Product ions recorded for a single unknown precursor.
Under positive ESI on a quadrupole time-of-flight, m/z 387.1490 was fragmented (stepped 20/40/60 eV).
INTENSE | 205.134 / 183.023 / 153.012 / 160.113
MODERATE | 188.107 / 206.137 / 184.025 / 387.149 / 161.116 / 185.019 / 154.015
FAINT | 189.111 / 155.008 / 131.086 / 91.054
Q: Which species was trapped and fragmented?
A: [M+H]+
Q: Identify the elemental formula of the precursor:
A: C19H23N4O3S+
Q: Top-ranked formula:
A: C19H22N4O3S
Q: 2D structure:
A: NC(=O)C1(c2ccccc2)CCN(C(=O)Nc2nc3c(s2)COCC3)CC1
